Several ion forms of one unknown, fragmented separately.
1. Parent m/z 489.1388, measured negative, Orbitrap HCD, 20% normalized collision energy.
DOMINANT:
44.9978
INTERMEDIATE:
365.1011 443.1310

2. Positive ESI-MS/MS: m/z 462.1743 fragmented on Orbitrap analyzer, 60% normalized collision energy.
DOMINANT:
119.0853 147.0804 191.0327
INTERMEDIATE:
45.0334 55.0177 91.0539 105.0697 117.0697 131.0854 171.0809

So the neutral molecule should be 444.1406 from 489.1388 as [M+HCOO]-; 444.1405 from 462.1743 as [M+NH4]+.
Question: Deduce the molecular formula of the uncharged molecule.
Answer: C24H25FO5S
Question: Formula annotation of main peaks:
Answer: from the [M+HCOO]- precursor, 365.1011 C22H18FO2S-
Question: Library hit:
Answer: Canagliflozin
Question: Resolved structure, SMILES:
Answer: Cc1ccc(C2OC(CO)C(O)C(O)C2O)cc1Cc1ccc(-c2ccc(F)cc2)s1
